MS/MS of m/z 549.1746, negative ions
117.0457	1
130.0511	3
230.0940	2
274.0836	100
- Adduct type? [2M-H]-
- Formula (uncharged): C13H13N3O4
- Precursor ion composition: C26H25N6O8-
- Which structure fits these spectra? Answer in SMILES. O=C(O)C1CN(C(=O)c2cnn3ccccc23)CCO1
- Instrument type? Bruker timsTOF Pro 2
- Which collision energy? stepped 20/40/60 eV
- CCS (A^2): 215.4
